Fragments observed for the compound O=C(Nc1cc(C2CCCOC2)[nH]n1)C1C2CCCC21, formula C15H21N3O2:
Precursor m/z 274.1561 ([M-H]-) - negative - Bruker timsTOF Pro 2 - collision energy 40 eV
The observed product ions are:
- m/z 95.048 intensité 46
- m/z 134.072 intensité 35 <C7H8N3->
- m/z 136.088 intensité 554 <C7H10N3->
- m/z 162.068 intensité 77 <C8H8N3O->
- m/z 166.099 intensité 999 <C8H12N3O->
- m/z 192.078 intensité 362 <C9H10N3O2->
- m/z 274.157 intensité 243 <C15H20N3O2->
